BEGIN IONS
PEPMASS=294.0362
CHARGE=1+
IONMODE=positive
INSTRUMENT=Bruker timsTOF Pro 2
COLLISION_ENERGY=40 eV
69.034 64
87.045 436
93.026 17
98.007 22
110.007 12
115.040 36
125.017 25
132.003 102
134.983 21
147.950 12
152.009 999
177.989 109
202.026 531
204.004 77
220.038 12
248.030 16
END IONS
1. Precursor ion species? [M+H]+
2. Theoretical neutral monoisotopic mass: 293.0282
3. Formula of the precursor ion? C9H10F2N3O4S+
4. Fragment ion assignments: 177.989 C4H2F2N3OS+; 132.003 C3H3FN3S+; 115.040 C5H7O3+; 87.045 C4H7O2+; 69.034 C4H5O+
5. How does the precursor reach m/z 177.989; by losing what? C5H8O3
6. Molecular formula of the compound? C9H9F2N3O4S
7. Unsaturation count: 6
8. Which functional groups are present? carboxylic acid; amide
9. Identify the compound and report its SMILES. O=C(O)C1CCC(C(=O)Nc2nnc(C(F)F)s2)O1
